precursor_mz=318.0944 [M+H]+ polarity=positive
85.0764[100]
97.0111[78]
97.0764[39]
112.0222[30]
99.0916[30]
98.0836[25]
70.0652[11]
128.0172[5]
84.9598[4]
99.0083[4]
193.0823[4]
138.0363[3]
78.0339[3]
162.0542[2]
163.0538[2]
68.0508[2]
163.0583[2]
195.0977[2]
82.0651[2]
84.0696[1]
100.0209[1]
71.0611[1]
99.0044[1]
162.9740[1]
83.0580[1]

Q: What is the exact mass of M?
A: 317.0868
Q: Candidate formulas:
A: C12H19N3O3S2 (+1.1 ppm), C8H15F3N5O3P (+2.1 ppm), C17H13F2NO3 (+2.4 ppm), C11H14F2N5O2P (+5.7 ppm), C13H20NO4PS (+6.5 ppm); 58 CHNOPSFCl formulas within 10 ppm
Q: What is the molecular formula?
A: C12H19N3O3S2
Q: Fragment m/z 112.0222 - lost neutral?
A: C7H14N2O3S
Q: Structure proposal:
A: CC(=O)NCc1ccc(S(=O)(=O)N2CCNC(C)C2)s1
Q: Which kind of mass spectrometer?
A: Bruker timsTOF Pro 2
Q: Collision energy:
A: 40 eV
Q: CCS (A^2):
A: 163.6
